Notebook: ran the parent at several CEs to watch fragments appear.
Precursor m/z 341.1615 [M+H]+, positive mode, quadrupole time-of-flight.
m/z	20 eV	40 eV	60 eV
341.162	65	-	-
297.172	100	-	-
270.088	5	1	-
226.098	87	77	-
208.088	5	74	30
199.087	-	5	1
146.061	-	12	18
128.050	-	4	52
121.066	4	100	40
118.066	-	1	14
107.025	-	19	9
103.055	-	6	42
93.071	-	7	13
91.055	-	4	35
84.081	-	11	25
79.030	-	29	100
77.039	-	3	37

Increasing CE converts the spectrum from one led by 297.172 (C17H21N4O+) to one led by 79.030 (C4H3N2+).
Q: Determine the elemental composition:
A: C18H20N4O3
Q: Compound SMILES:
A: O=C(O)c1cnc(C(=O)Nc2ccc(CCN3CCCC3)cc2)cn1
